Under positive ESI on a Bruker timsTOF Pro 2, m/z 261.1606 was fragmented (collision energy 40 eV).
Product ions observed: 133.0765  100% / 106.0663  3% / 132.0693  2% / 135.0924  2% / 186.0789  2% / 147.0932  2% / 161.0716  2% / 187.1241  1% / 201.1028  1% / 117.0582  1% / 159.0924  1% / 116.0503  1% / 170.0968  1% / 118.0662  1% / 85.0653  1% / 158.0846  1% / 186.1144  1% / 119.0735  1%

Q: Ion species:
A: [M+H]+
Q: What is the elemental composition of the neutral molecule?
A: C15H20N2O2
Q: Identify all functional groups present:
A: amide, methoxy, aniline nitrogen, benzene ring
Q: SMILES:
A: COC1(CC(=O)Nc2ccc3c(c2)CCN3)CCC1
Q: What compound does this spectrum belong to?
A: N-(2,3-dihydro-1H-indol-5-yl)-2-(1-methoxycyclobutyl)acetamide
